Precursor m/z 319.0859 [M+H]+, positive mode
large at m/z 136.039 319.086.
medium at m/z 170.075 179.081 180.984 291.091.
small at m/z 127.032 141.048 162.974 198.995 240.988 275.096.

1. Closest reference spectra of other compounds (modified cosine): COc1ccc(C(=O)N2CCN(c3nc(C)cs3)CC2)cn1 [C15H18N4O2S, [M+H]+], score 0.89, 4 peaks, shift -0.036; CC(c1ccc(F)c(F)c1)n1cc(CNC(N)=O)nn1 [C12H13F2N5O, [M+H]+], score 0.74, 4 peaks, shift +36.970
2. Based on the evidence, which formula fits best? C14H14N4O3S
3. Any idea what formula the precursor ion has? C14H15N4O3S+
4. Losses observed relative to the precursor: CO (carbon monoxide) to 291.091
5. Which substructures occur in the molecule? amide, lactam, methoxy, pyridine, piperazine, thiazole
6. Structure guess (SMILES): COc1ncccc1C(=O)N1CCN(c2nccs2)C(=O)C1
7. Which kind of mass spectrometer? Orbitrap ID-X
8. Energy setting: 20% (normalized)
